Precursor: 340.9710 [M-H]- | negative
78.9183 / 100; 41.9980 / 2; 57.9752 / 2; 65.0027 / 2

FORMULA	C11H11BrN4O2S
DIAGNOSTIC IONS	78.9183 = bromide, 41.9980 = cyanate
SMILES	Cc1nnc(N2CC(NC(=O)c3ccc(Br)o3)C2)s1
INSTRUMENT	Orbitrap ID-X
COLLISION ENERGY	60% (normalized)
